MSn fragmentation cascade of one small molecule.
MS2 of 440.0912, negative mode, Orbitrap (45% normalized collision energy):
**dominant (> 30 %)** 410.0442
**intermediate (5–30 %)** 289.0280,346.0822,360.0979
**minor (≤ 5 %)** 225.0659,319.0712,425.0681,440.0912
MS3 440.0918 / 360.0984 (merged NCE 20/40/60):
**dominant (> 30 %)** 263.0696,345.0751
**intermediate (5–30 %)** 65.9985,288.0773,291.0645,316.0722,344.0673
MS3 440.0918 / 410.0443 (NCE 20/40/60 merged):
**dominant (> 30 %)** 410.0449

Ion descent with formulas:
C21H18N3O6S-, minus C2H6 gives C19H12N3O6S-
adduct: [M-H]-
formula: C21H19N3O6S
smiles: COc1ccc(OC)c(NS(=O)(=O)c2ccc3c(c2)C(=O)N(C)c2ncccc2O3)c1
